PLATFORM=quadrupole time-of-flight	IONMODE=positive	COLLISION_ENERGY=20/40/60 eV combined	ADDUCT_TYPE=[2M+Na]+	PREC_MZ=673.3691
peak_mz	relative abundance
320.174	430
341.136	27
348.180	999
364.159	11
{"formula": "C18H23N5O", "smiles": "O=C(N1CCCC(c2nnn[nH]2)C1)C1(Cc2ccccc2)CCC1"}
